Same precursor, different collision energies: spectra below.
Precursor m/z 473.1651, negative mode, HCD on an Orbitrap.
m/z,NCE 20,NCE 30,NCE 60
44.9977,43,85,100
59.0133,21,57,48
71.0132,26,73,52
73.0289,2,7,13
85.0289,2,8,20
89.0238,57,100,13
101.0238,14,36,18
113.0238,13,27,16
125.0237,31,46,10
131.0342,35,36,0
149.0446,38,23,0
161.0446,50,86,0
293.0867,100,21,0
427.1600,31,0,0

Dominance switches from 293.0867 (C11H17O9-) to 44.9977 (CHO2-) across the collision energy range.
- Precursor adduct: [M+HCOO]-
- Which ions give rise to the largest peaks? 427.1600 C20H27O10-, 293.0867 C11H17O9-, 161.0446 C6H9O5-, 149.0446 C5H9O5-, 131.0342 C5H7O4-, 125.0237 C6H5O3-, 113.0238 C5H5O3-, 101.0238 C4H5O3-
- Deduce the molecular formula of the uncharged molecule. C20H28O10
- Where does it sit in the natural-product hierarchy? Shikimates and Phenylpropanoids > Phenylpropanoids (C6-C3) > Cinnamic acids and derivatives
- 2D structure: OCC1OC(OCC2OC(OCC=Cc3ccccc3)C(O)C(O)C2O)C(O)C1O
- Which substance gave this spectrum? Rosarin
